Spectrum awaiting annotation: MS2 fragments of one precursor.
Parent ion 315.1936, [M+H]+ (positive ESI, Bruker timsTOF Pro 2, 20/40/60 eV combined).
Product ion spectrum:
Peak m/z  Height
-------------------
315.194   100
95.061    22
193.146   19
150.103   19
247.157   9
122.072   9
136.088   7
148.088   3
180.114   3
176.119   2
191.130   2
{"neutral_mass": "314.1855", "precursor_ion": "C16H23N6O+", "fragments": "247.157 C13H19N4O+; 193.146 C10H17N4+; 150.103 C8H12N3+; 122.072 C6H8N3+; 95.061 C5H7N2+", "formula": "C16H22N6O", "rdbe": "9", "groups": "amide; pyrazole", "smiles": "Cc1ccc(N2CCCN(C(=O)C(C)n3cccn3)CC2)nn1"}
